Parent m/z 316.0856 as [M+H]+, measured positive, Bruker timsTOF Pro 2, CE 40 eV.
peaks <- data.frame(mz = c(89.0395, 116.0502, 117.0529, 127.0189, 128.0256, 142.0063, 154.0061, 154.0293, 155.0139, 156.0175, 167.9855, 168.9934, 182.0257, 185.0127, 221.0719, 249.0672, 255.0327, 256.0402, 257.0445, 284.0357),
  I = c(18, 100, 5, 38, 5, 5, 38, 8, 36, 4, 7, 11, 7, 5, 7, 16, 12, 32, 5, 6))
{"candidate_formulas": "C11H17ClF3N3S (-0.2 ppm), C8H16Cl2FN7O (+1.8 ppm), C16H14ClN3O2 (+2.8 ppm), C10H15F2NO8 (+5.6 ppm), C17H9N5O2 (+8.6 ppm); 54 CHNOPSFCl formulas within 10 ppm", "formula": "C16H14ClN3O2", "fragments": "256.0402 C14H9ClN2O+; 154.0061 C7H5ClNO+; 116.0502 C8H6N+", "smiles": "COc1c(NCc2cccc(C#N)c2)cc(Cl)cc1C(N)=O"}
